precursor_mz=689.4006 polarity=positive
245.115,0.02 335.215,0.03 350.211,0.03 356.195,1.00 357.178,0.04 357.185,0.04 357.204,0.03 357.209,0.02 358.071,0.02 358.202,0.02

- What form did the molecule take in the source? [2M+Na]+
- Composition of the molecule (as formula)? C18H27N3O3
- MS2 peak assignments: 356.195 C18H27N3NaO3+
- What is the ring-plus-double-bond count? 7
- Functional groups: tertiary amine; urea; morpholine; pyrrolidine; furan
- Give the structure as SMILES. CC(c1ccco1)N(C(=O)NCC1CN2CCCC2CO1)C1CC1
- Name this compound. 1-cyclopropyl-1-[1-(furan-2-yl)ethyl]-3-({hexahydro-1H-pyrrolo[2,1-c][1,4]oxazin-3-yl}methyl)urea
- MS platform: Bruker timsTOF Pro 2
- Energy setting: 20 eV
- CCS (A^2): 256.6
